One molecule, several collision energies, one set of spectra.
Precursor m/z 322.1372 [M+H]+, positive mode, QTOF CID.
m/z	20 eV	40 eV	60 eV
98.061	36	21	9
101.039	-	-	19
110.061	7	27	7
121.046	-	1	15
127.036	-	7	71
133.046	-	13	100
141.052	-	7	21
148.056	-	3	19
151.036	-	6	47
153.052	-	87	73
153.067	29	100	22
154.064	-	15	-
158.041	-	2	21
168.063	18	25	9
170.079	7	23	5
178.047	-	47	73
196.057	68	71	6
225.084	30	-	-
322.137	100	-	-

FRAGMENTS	225.084 C11H11F2N2O+, 196.057 C10H8F2NO+, 178.047 C10H6F2N+, 170.079 C9H10F2N+, 168.063 C9H8F2N+, 153.067 C7H9N2O2+, 153.052 C9H7F2+, 151.036 C9H5F2+
FORMULA	C16H17F2N3O2
SMILES	Cc1noc(C)c1CNC(=O)N1CCc2c(F)ccc(F)c2C1
